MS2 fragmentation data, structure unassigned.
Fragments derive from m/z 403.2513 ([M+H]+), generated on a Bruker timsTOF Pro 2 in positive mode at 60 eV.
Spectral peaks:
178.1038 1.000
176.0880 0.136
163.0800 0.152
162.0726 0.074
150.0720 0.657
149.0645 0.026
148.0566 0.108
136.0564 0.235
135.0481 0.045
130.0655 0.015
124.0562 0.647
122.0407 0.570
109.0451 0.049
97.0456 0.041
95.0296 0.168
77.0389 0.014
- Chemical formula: C22H31FN4O2
- Output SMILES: CN(C(=O)CCCc1nc(C(C)(C)C)no1)C1CCN(c2cccc(F)c2)CC1
